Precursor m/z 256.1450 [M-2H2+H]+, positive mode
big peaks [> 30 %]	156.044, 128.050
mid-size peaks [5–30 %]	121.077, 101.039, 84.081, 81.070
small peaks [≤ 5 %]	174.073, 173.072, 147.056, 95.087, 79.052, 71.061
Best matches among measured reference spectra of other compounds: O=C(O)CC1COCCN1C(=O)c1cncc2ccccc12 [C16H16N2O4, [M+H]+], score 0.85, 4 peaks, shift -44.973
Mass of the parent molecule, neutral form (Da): 259.1685
What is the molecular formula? C15H21N3O
For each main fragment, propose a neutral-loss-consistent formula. 156.044 C10H6NO+; 147.056 C8H7N2O+; 121.077 C7H9N2+; 84.081 C5H10N+; 81.070 C6H9+
Propose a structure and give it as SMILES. NC1CCCCC1CC(=O)N1CCc2ccncc21
MS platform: Bruker timsTOF Pro 2
Energy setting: 40 eV
Collision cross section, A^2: 164.4
